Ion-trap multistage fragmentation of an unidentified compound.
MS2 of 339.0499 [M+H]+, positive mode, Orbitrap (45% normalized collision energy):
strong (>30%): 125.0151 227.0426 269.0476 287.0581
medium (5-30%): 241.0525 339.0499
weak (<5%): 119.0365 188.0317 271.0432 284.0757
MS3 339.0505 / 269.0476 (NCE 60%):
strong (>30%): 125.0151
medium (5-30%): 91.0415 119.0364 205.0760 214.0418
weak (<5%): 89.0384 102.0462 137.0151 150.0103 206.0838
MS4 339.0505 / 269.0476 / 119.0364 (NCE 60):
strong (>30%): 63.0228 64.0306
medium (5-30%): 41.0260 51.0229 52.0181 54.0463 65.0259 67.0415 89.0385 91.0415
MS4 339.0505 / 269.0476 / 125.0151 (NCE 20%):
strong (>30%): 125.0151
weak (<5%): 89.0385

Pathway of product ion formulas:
C16H11ClF3N2O+, minus CHF3 gives C15H10ClN2O+, minus C8H4N2O gives C7H6Cl+
1. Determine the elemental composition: C16H10ClF3N2O
2. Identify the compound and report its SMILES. O=C(c1nc(Cc2ccc(Cl)cc2)n2ccccc12)C(F)(F)F
